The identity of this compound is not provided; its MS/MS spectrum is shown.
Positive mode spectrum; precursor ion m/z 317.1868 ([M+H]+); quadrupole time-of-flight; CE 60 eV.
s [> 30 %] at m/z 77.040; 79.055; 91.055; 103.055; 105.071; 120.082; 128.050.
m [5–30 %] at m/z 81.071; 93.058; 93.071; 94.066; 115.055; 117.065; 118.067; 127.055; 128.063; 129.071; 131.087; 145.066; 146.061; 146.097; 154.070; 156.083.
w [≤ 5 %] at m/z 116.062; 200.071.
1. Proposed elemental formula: C18H24N2O3
2. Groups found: carboxylic acid; amide; tertiary amine; benzene ring
3. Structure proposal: CN(C)CCc1ccc(NC(=O)C2(C(=O)O)CC=CCC2)cc1
4. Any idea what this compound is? 1-({4-[2-(dimethylamino)ethyl]phenyl}carbamoyl)cyclohex-3-ene-1-carboxylic acid
